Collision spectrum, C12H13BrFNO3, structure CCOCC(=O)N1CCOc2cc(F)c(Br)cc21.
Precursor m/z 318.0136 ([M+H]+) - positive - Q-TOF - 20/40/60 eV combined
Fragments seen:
peaks = {96.0376: (10, "C6H5F+"), 109.0452: (7, "C7H6F+"), 122.0408: (12, "C7H5FN+"), 124.0559: (3, "C7H7FN+"), 136.0563: (33, "C8H7FN+"), 138.0352: 27, 150.0344: (3, "C8H5FNO+"), 152.0509: (7, "C8H7FNO+"), 153.0590: (48, "C8H8FNO+"), 164.0514: (43, "C9H7FNO+"), 165.0588: (66, "C9H8FNO+"), 167.0746: (6, "C9H10FNO+"), 193.0538: (43, "C10H8FNO2+"), 211.0642: (5, "C10H10FNO3+"), 211.1007: (100, "C11H14FNO2+"), 215.9463: (8, "C7H4BrFNO+"), 231.9774: (8, "C8H8BrFNO+"), 243.9771: (11, "C9H8BrFNO+"), 289.9829: (11, "C10H10BrFNO3+"), 318.0143: (45, "C12H14BrFNO3+")}
